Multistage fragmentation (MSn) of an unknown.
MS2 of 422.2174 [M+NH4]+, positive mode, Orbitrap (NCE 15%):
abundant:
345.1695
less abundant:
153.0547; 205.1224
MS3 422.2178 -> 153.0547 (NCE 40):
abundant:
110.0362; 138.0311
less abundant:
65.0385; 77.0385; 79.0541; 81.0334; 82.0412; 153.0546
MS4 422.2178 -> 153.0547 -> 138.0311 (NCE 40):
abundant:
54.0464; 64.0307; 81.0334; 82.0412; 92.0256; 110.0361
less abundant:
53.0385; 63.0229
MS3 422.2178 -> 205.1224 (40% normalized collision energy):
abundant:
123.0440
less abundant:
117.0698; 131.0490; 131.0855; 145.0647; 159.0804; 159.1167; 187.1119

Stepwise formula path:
C22H32NO7+ -(C14H23NO4)-> C8H9O3+ -(CH3)-> C7H6O3+
C22H32NO7+ -(C9H15NO5)-> C13H17O2+
1. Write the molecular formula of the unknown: C22H28O7
2. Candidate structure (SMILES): COc1cc(CCC(CCCCc2ccc(O)c(O)c2)OC(C)=O)cc(O)c1O
